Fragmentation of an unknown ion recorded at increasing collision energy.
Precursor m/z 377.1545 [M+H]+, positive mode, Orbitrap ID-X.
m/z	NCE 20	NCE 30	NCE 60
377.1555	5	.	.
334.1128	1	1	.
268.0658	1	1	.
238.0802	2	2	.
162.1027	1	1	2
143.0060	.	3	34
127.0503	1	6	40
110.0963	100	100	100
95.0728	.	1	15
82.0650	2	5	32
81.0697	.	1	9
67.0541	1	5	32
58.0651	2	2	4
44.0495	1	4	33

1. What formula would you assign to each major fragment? 143.0060 C7H5ClF+, 110.0963 C7H12N+, 82.0650 C5H8N+, 67.0541 C5H7+, 44.0495 C2H6N+
2. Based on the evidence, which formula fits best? C19H22ClFN4O
3. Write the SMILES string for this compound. CN1CC2C(C1)C2CN(Cc1ccc(F)c(Cl)c1)C(=O)c1cn(C)cn1
